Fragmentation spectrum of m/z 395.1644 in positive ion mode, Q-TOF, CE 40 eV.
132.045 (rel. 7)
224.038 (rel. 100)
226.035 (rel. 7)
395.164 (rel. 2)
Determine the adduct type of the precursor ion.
[M+H]+
Which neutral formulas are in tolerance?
C18H24FN4O3P (+0.3 ppm), C19H26N2O5S (+2.2 ppm), C21H24F2O5 (-5.2 ppm), C15H27F5N2S2 (+9.0 ppm), C17H26N6OS2 (-9.7 ppm); 129 CHNOPSFCl formulas within 10 ppm
Formula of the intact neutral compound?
C19H26N2O5S
Molecular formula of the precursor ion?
C19H27N2O5S+
Fragment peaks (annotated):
224.038 C10H10NO3S+; 132.045 C8H6NO+
Which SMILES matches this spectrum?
CC1CN(C(=O)c2ccc(N3CCCS3(=O)=O)cc2)CC2(CCOCC2)O1
